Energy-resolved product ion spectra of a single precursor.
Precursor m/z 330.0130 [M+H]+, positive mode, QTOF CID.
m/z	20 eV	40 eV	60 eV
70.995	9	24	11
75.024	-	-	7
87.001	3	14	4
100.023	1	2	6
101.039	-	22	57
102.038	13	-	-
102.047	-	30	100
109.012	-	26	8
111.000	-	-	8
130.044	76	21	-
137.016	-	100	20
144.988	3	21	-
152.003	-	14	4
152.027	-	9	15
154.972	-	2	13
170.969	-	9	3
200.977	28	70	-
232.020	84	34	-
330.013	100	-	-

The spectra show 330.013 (C12H13ClN3O2S2+) as the strongest signal at low energy, with 102.047 (C8H6+) taking its place at high energy.
Which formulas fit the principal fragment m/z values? 232.020 C9H11ClNO2S+, 200.977 C8H6ClO2S+, 154.972 C7H4ClS+, 152.027 C6H6N3S+, 137.016 C8H6Cl+, 130.044 C4H8N3S+, 109.012 C6H5S+, 102.047 C8H6+
Neutral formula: C12H12ClN3O2S2
Suggested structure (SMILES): CN(Cc1csnn1)C1CS(=O)(=O)c2ccc(Cl)cc21
Assigned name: 5-chloro-3-{methyl[(1,2,3-thiadiazol-4-yl)methyl]amino}-2,3-dihydro-1lambda6-benzothiophene-1,1-dione
